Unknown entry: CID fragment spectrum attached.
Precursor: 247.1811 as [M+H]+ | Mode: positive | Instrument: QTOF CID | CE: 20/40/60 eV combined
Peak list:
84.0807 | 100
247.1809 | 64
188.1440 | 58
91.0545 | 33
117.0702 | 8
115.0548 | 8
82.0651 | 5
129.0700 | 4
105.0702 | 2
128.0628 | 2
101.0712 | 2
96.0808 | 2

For [M+H]+ the neutral molecule weighs 247.1811 - 1.0073 = 246.1738.
My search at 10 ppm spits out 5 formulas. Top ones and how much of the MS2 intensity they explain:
C12H23FN2O2 -2.2 ppm, 48%
C15H22N2O +2.5 ppm, 100%
C13H27O2P -4.2 ppm, 0%
C8H19FN8 +8.7 ppm, 84%
Given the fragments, C15H22N2O is the most plausible formula (+2.5 ppm; RDBE 6).
Product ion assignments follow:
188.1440 C13H18N+, loss of C2H5NO
129.0700 C10H9+, loss of C5H14N2O
117.0702 C9H9+, loss of C6H14N2O
115.0548 C9H7+, loss of C6H16N2O
91.0545 C7H7+, loss of C8H16N2O; benzyl/tropylium
84.0807 C5H10N+, loss of C10H13NO
82.0651 C5H8N+, loss of C10H15NO
Identification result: N-methyl-2-[2-(2-phenylethyl)pyrrolidin-1-yl]acetamide (C15H22N2O) with SMILES CNC(=O)CN1CCCC1CCc1ccccc1.
